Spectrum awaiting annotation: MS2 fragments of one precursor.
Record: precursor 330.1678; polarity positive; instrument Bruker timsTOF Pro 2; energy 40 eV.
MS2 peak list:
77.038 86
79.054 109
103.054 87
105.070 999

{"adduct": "[M+H]+", "formula": "C17H22F3NO2", "smiles": "O=C(COCCc1ccccc1)NC1CCC(C(F)(F)F)CC1"}
